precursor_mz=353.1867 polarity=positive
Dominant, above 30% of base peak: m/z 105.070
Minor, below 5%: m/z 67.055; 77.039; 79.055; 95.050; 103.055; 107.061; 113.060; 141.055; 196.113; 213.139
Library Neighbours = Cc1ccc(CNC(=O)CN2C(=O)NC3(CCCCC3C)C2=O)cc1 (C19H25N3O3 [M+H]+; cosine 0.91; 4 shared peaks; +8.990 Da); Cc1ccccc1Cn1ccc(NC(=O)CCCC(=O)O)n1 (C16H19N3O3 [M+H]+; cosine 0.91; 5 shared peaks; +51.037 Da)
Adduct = [M+H]+
Formula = C21H24N2O3
Diagnostic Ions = 77.039 = phenyl
Smiles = Cc1ccccc1CN(Cc1ccccn1)C(=O)C1CCC(C(=O)O)C1
Instrument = Bruker timsTOF Pro 2
Collision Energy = 40 eV
Ccs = 178.6
